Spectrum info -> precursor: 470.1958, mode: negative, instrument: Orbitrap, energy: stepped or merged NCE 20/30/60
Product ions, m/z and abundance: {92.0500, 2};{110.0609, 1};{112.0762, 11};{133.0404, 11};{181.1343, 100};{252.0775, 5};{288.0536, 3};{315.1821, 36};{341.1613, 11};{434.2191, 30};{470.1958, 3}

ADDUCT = [M+Cl]-
CANDIDATE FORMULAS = C16H33N7O5S (0.0 ppm), C24H29N5O3 (-1.5 ppm), C12H32F2N9O4P (-4.4 ppm), C18H33F4NO6 (+4.6 ppm); 46 CHNOPSFCl formulas within 5 ppm
FORMULA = C24H29N5O3
FRAGMENTS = 434.2191 C24H28N5O3-, 341.1613 C18H21N4O3-, 315.1821 C17H23N4O2-, 252.0775 C14H10N3O2-, 181.1343 C10H17N2O-, 133.0404 C7H5N2O-, 112.0762 C6H10NO-
RDBE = 13
NAME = N3-(CYCLOPROPYLMETHYL)-N1-{4-[(PHENYLCARBAMOYL)AMINO]PHENYL}PIPERIDINE-1,3-DICARBOXAMIDE
SMILES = C1CCC(C(=O)NCC2CC2)CN1C(=O)Nc1ccc(NC(=O)Nc2ccccc2)cc1
